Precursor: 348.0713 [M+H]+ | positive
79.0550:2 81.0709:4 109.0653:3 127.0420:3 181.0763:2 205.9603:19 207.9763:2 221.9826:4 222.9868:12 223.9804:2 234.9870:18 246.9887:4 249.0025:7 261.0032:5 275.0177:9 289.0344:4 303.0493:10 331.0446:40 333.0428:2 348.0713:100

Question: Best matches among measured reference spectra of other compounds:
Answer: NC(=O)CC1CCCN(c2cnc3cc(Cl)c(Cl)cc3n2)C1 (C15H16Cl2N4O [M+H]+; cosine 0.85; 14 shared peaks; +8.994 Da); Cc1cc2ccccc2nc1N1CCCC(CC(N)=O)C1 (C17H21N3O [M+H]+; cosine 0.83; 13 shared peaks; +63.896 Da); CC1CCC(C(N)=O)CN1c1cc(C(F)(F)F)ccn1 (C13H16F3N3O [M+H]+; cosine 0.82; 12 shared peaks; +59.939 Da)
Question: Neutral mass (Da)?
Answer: 347.0633
Question: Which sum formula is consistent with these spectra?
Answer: C16H18BrN3O
Question: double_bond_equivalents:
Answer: 9
Question: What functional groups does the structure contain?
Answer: amide; benzene ring; pyridine; piperidine; aryl bromide
Question: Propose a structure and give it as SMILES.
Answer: NC(=O)CC1CCCN(c2ccc3cccc(Br)c3n2)C1
Question: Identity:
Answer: 2-[1-(8-bromoquinolin-2-yl)piperidin-3-yl]acetamide
Question: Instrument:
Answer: Bruker timsTOF Pro 2
Question: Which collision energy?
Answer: 20/40/60 eV combined
Question: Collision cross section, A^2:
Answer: 167.2
